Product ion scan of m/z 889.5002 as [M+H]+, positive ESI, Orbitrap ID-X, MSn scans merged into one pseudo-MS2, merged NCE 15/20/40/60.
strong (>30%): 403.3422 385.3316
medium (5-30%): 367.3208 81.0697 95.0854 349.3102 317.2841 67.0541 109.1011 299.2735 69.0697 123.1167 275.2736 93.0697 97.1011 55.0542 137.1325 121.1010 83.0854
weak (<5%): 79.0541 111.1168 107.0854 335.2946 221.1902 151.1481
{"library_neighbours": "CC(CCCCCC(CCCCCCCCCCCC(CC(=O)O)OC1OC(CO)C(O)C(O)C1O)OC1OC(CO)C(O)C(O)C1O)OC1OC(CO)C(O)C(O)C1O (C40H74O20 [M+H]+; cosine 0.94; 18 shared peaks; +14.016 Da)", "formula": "C41H76O20", "precursor_ion": "C41H77O20+", "class": "Lipids and lipid-like molecules > Fatty Acyls > Fatty acyl glycosides", "smiles": "COC(=O)CC(CCCCCCCCCCCC(CCCCCC(C)OC1OC(CO)C(O)C(O)C1O)OC1OC(CO)C(O)C(O)C1O)OC1OC(CO)C(O)C(O)C1O"}
